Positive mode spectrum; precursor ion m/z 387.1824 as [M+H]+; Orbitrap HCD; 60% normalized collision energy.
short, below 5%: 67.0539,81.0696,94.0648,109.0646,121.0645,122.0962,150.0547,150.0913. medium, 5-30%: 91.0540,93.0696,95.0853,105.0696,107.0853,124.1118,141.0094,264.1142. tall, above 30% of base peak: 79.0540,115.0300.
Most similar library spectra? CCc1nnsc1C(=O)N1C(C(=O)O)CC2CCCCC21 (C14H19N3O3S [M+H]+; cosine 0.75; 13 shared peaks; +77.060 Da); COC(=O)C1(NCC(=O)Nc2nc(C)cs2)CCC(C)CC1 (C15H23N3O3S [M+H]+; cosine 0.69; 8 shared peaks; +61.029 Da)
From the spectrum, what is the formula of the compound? C20H23FN4O3
Give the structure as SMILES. COc1cccc(NC(=O)N2CC3CCCC3(COc3ncc(F)cn3)C2)c1
